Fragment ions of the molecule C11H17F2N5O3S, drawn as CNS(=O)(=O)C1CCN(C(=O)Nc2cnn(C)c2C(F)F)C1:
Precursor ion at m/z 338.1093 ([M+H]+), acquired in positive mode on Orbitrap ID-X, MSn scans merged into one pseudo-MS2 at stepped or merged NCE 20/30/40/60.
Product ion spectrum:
42.0338	11.6 "C2H4N+",
58.0087	5.9,
67.0290	3.8 "C3H3N2+",
70.0649	15.2 "C4H8N+",
73.0322	7.0,
80.0494	6.1 "C5H6N+",
83.0165	3.4,
84.0806	24.7,
127.0866	7.5,
136.0506	5.3 "C6H6N3O+",
150.0536	4.4 "C6H6N4O+",
154.0411	100.0 "C6H5FN3O+",
203.0928	58.6 "C10H11N4O+",
209.0593	3.7,
298.0971	33.2 "C11H16N5O3S+",
318.1033	28.6 "C11H17FN5O3S+"
